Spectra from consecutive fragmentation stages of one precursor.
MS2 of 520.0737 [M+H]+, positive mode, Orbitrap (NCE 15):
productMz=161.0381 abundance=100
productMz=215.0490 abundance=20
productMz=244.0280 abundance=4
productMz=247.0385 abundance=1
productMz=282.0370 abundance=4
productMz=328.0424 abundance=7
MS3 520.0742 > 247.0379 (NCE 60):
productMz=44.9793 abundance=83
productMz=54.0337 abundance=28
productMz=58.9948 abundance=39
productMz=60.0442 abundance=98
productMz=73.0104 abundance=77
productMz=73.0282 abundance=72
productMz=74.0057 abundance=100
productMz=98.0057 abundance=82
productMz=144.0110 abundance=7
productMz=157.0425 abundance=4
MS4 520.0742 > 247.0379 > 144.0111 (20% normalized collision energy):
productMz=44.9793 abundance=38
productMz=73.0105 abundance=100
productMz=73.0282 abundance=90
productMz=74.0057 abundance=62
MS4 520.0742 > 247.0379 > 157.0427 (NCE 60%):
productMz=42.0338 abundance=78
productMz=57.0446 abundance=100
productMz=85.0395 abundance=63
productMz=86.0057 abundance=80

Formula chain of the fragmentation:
C16H22N7O7S3+ -(C8H11N5O2S2)-> C8H11N2O5S+ -(C3H5NO3)-> C5H6NO2S+
C16H22N7O7S3+ -(C8H11N5O2S2)-> C8H11N2O5S+ -(C2H2O4)-> C6H9N2OS+
Based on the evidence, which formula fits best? C16H21N7O7S3
Name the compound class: Organoheterocyclic compounds > Lactams > Beta lactams
Connectivity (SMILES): COC1(NC(=O)CSCC(N)C(=O)O)C(=O)N2C(C(=O)O)=C(CSc3nnnn3C)CSC21
Name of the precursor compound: Cefminox
